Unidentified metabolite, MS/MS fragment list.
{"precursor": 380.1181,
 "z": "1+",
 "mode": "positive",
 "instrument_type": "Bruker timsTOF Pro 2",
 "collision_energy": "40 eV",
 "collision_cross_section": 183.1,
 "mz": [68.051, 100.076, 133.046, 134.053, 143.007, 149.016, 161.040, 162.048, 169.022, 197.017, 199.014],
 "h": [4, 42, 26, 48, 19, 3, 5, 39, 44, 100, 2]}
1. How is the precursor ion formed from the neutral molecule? [M+H]+
2. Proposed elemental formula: C18H19ClFN3O3
3. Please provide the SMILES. COC1CC(c2nnc(C)o2)N(C(=O)C2CC2c2c(F)cccc2Cl)C1
